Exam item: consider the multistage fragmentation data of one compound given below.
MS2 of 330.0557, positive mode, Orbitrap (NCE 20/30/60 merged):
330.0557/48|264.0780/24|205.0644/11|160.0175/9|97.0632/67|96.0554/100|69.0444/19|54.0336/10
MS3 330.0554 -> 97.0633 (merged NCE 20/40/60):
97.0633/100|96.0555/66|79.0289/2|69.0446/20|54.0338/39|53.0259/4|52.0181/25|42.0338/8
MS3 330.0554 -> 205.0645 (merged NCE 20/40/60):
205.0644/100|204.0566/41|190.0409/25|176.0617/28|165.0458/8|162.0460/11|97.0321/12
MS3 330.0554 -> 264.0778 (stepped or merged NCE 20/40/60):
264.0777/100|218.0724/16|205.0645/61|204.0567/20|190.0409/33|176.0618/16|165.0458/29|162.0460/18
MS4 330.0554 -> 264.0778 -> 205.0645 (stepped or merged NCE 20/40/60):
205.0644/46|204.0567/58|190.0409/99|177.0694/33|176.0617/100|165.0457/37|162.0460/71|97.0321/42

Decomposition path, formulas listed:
C12H13FN3O5S+ -(C8H6FO5S)-> C4H7N3+
- Which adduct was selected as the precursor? [M+H]+
- what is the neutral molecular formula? C12H12FN3O5S
- Structure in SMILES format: Cn1ccc(NS(=O)(=O)c2ccc(OCC(=O)O)c(F)c2)n1
